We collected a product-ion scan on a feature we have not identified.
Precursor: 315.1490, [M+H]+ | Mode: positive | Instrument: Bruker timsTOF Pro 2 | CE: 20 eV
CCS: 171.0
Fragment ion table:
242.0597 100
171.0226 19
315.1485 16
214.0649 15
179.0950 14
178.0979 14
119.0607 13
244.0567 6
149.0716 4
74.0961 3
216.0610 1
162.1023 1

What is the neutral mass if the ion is [M+H]+? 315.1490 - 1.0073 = 314.1417 Da.
Filtering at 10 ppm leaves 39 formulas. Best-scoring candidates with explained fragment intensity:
C11H16F2N8O +0.7 ppm, 96%
C13H22N4O3S +1.5 ppm, 96%
C12H24ClFN2O4 +2.7 ppm, 87%
C13H22N4O3S and C11H16F2N8O tie on the fragments. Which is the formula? C13H22N4O3S (+1.5 ppm, RDBE 5).
My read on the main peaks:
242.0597 C9H12N3O3S+, loss of diethylamine (C4H11N)
214.0649 C8H12N3O2S+, loss of C5H11NO
178.0979 C9H12N3O+, loss of C4H11NO2S
171.0226 C6H7N2O2S+, loss of C7H16N2O
149.0716 C8H9N2O+, loss of C5H14N2O2S
119.0607 C7H7N2+, loss of C6H16N2O3S
74.0961 C4H12N+, loss of C9H11N3O3S
Putative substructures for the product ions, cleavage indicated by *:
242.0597 *S(=O)(=O)N(C)CC(=O)Nc1ccc(C)cn1
178.0979 *N(C)CC(=O)Nc1ccc(C)cn1
149.0716 *CC(=O)Nc1ccc(C)cn1
74.0961 *N(CC)CC
Formula C13H22N4O3S - structure CCN(CC)S(=O)(=O)N(C)CC(=O)Nc1ccc(C)cn1.
